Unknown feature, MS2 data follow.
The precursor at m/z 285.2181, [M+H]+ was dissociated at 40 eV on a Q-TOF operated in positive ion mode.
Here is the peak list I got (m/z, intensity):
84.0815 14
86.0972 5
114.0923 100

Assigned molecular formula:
C15H28N2O3
Predicted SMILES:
CCN1CCOCC1C(=O)NCC1CC(C)OC(C)C1
Which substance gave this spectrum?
N-[(2,6-dimethyloxan-4-yl)methyl]-4-ethylmorpholine-3-carboxamide
